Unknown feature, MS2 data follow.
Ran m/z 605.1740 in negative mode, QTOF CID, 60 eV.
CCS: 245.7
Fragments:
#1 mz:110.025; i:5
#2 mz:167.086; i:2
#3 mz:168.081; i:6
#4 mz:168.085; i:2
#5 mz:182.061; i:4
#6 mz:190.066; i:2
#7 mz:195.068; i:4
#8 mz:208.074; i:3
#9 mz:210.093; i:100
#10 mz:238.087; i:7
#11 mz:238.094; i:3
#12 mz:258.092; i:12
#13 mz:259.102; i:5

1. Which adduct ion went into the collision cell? [2M-H]-
2. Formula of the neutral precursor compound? C16H14FNO4
3. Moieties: carboxylic acid; amide; benzene ring; furan; aryl fluoride
4. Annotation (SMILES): O=C(O)c1coc(C(=O)NCC2(c3ccccc3F)CC2)c1
